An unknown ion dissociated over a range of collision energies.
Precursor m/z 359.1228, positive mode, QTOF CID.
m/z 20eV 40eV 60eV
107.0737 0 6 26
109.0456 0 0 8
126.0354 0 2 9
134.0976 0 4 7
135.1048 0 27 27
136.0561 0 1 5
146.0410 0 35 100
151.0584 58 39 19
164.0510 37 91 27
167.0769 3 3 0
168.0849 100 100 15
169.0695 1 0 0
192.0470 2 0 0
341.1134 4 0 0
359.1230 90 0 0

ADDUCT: [M+H]+
FRAGMENTS: 164.0510 C9H7FNO+; 146.0410 C9H5FN+
FORMULA: C19H19FN2O2S
SMILES: Cc1c(NC(=O)C2CC(=O)Nc3cc(F)ccc32)sc2c1CCCC2
